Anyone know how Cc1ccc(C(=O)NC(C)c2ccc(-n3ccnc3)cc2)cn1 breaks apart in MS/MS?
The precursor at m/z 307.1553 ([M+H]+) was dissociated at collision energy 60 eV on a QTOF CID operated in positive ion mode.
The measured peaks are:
171.092 (100), 172.088 (89), 145.077 (47), 118.065 (32), 144.068 (22), 92.050 (18), 94.065 (16), 156.069 (15)
